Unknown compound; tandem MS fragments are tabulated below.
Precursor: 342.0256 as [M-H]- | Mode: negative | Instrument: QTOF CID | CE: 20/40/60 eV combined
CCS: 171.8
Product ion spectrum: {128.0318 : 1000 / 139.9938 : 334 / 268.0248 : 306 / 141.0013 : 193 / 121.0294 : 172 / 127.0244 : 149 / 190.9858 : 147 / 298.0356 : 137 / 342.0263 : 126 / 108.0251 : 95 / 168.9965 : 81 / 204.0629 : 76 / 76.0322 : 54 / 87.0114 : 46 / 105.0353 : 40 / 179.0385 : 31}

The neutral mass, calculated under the [M-H]- assumption, is 342.0256 + 1.0073 = 343.0329 Da.
Formula: C14H11F2NO5S, +0.8 ppm, RDBE 9 (one of 107 candidates at 10 ppm).
Can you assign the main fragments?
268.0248 C12H8F2NO2S-, loss of C2H2O3
141.0013 C6H5O2S-, loss of C8H5F2NO3
139.9938 C6H4O2S-, loss of C8H6F2NO3
128.0318 C6H4F2N-, loss of C8H6O5S
121.0294 C7H5O2-, loss of C7H5F2NO3S
Fragmentation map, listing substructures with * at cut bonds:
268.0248 *c1ccc(S(=O)(=O)Nc2cc(F)ccc2F)cc1*
128.0318 *Nc1cc(F)ccc1F
121.0294 *c1ccc(*)c(C(=O)O)c1
These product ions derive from COc1ccc(S(=O)(=O)Nc2cc(F)ccc2F)cc1C(=O)O, molecular formula C14H11F2NO5S.
